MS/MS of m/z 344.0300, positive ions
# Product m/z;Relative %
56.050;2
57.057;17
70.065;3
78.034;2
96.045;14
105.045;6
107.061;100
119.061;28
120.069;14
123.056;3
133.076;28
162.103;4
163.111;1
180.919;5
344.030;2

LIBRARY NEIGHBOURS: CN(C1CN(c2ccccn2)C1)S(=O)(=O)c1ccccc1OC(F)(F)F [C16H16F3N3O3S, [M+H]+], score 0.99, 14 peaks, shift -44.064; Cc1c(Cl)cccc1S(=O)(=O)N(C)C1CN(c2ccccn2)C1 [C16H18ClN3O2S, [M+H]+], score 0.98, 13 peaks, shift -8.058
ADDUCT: [M+H]+
CANDIDATE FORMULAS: C10H13Cl2F2N5S (-2.8 ppm), C13H14ClN3O2S2 (+3.3 ppm), C11H7F6N3OS (+3.9 ppm), C9H10ClF3N5O2P (+4.2 ppm); 57 CHNOPSFCl formulas within 5 ppm
FORMULA: C13H14ClN3O2S2
FRAGMENTS: 133.076 C8H9N2+; 119.061 C7H7N2+; 107.061 C6H7N2+
NAME: 5-chloro-N-methyl-N-[1-(pyridin-2-yl)azetidin-3-yl]thiophene-2-sulfonamide
SMILES: CN(C1CN(c2ccccn2)C1)S(=O)(=O)c1ccc(Cl)s1
INSTRUMENT: Orbitrap ID-X
COLLISION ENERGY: NCE 45
